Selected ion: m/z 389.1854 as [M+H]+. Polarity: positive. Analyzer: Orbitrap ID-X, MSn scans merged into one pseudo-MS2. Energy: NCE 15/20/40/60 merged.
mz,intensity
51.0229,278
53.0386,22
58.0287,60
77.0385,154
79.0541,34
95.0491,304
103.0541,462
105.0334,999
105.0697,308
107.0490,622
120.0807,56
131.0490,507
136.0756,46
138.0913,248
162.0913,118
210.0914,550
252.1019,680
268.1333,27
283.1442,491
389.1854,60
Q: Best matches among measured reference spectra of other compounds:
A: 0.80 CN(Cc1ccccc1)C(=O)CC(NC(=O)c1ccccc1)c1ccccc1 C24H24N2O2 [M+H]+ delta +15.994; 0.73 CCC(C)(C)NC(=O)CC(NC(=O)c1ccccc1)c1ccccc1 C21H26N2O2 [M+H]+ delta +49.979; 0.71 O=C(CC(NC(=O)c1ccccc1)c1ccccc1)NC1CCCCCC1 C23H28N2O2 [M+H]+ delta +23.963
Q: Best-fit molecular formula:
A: C24H24N2O3
Q: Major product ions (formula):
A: 252.1019 C16H14NO2+, 210.0914 C14H12NO+, 131.0490 C9H7O+, 107.0490 C7H7O+, 105.0334 C7H5O+
Q: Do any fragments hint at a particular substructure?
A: 107.0490 = hydroxybenzyl; 105.0334 = benzoyl; 77.0385 = phenyl
Q: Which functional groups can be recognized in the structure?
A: amide, phenol, benzene ring
Q: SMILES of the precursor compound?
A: CN(Cc1ccc(O)cc1)C(=O)CC(NC(=O)c1ccccc1)c1ccccc1
